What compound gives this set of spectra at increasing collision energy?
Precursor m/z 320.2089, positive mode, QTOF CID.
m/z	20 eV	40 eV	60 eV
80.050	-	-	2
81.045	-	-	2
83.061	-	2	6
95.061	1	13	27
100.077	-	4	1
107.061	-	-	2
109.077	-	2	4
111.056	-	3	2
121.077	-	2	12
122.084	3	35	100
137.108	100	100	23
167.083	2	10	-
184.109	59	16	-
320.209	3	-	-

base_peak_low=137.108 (C8H13N2+); base_peak_high=122.084 (C7H10N2+)
Q: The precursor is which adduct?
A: [M+H]+
Q: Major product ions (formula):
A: 184.109 C8H14N3O2+, 137.108 C8H13N2+, 122.084 C7H10N2+, 121.077 C7H9N2+, 95.061 C5H7N2+
Q: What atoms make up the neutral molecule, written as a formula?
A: C16H25N5O2
Q: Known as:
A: [(3-tert-butyl-1H-pyrazol-4-yl)methyl]({[(2R,5S)-5-(3-methyl-1,2,4-oxadiazol-5-yl)oxolan-2-yl]methyl})amine
Q: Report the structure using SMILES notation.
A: Cc1noc(C2CCC(CNCc3c[nH]nc3C(C)(C)C)O2)n1
